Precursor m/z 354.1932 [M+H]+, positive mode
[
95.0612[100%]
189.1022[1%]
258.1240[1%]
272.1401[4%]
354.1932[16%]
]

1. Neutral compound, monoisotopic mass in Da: 353.1852
2. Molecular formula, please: C19H23N5O2
3. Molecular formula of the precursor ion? C19H24N5O2+
4. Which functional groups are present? alcohol; tertiary amine; benzene ring; pyrrolidine; pyrazole
5. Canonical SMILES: c1c(OC2CN(Cc3cnn(C)c3)CC2O)cnn1Cc1ccccc1
6. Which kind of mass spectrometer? Bruker timsTOF Pro 2
7. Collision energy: 20 eV
8. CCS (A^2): 191.5
